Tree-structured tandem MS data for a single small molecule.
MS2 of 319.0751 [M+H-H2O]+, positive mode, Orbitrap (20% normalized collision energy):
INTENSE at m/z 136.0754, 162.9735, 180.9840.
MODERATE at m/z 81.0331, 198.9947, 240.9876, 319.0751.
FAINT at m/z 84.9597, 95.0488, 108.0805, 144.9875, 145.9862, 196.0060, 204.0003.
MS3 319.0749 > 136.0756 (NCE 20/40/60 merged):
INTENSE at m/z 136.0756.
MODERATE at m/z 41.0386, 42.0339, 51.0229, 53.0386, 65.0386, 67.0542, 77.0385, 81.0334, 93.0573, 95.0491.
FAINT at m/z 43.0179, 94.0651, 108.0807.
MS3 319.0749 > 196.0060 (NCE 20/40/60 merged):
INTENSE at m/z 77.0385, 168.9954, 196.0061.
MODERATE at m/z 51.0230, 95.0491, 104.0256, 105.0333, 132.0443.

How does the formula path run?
C15H15N2O4S+ -(C7H5NO3S)-> C8H10NO+
C15H15N2O4S+ -(C7H9NO)-> C8H6NO3S+
Assigned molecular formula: C15H16N2O5S
2D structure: Cc1cc(C2CCCN2S(=O)(=O)c2ccccc2C(=O)O)on1
